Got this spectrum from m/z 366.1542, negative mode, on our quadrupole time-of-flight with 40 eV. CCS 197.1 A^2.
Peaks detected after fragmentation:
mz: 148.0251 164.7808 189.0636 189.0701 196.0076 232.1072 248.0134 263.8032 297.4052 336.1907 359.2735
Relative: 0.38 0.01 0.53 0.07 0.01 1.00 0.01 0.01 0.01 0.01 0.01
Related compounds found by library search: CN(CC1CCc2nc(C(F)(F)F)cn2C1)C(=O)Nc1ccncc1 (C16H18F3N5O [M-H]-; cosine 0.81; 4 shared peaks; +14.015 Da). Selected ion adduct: [M-H]-. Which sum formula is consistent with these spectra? C17H20F3N5O. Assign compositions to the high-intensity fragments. 232.1072 C10H13F3N3-, 189.0636 C8H8F3N2-. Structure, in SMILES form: Cc1ccncc1NC(=O)N(C)CC1CCc2nc(C(F)(F)F)cn2C1. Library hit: 3-methyl-1-(4-methylpyridin-3-yl)-3-{[2-(trifluoromethyl)-5H,6H,7H,8H-imidazo[1,2-a]pyridin-6-yl]methyl}urea.
